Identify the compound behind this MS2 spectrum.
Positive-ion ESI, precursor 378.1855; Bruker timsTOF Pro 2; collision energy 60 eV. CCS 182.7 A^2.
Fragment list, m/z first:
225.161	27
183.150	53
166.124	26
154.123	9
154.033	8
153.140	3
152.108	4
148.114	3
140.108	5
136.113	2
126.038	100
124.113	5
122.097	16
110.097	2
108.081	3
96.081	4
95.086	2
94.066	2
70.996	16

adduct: [M+H]+
formula: C19H27N3O3S
smiles: CCc1nc(CC(=O)N2CCC3(CC2)CN(C(C)=O)C2COCC23)cs1
